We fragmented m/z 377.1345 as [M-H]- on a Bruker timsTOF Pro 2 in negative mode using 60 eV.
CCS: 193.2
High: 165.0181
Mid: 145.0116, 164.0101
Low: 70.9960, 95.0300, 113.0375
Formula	C19H23FN2O3S
Groups	carboxylic acid, amide, tertiary amine, benzene ring, thiophene, aryl fluoride
Smiles	C1CN(C(=O)c2sc3cccc(F)c3c2C)CCCC1N(C)CC(=O)O
